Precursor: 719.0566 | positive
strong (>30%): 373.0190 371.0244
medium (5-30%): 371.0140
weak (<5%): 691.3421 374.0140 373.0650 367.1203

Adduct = [2M+Na]+
Neutral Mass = 348.0335
Formula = C16H13ClN2O3S
Precursor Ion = C32H26Cl2N4NaO6S2+
Instrument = Bruker timsTOF Pro 2
Collision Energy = stepped 20/40 eV
Ccs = 253.8
